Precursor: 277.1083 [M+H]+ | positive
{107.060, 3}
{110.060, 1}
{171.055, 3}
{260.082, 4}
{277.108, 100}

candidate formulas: C16H12N4O (-0.3 ppm), C11H12F4N4 (+4.4 ppm), C13H13FN4O2 (-4.5 ppm); 15 CHNOPSFCl formulas within 5 ppm
formula: C16H12N4O
precursor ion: C16H13N4O+
neutral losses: H3N (ammonia) to 260.082
smiles: O=c1c2[nH]c3ccccc3c2cnn1Cc1ccccn1
instrument: Orbitrap ID-X
collision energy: NCE 20%
